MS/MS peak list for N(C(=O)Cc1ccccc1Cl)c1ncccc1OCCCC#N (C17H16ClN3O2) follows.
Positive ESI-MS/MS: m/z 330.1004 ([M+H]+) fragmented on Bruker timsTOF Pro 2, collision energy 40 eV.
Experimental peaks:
> 178.098  100.0
> 111.056  72.3
> 125.016  61.7
> 110.048  24.0
> 161.071  10.4
> 94.029  5.7
> 133.040  3.5
> 93.045  3.2
CCS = 172.7
